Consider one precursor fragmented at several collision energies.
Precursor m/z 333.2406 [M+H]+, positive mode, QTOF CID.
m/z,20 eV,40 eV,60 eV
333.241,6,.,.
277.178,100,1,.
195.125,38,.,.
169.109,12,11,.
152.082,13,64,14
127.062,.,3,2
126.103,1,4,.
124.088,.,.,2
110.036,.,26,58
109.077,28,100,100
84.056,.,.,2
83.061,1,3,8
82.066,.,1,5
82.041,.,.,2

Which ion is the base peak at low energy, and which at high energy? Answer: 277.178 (C13H21N6O+) and 109.077 (C6H9N2+), respectively.
Fragment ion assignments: 277.178 C13H21N6O+; 195.125 C9H15N4O+; 169.109 C7H13N4O+; 152.082 C7H10N3O+; 110.036 C4H4N3O+; 109.077 C6H9N2+. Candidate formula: C17H28N6O. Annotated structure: CCCn1cc(NC(=O)NC(C)c2cn(C(C)(C)C)nc2C)cn1.
